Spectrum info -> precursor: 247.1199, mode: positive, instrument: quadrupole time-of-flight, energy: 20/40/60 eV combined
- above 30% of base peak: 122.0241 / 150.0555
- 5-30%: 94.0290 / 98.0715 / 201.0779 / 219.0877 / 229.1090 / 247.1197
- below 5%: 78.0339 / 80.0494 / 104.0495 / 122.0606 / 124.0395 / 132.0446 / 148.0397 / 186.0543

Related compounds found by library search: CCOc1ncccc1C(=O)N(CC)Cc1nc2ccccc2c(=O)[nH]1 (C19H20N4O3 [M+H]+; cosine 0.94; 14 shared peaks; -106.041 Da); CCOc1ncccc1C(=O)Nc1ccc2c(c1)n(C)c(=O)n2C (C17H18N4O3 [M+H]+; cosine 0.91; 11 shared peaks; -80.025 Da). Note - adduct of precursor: [M+H]+. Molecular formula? C12H14N4O2. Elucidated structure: CCOc1ncccc1C(=O)Nc1ccn(C)n1.
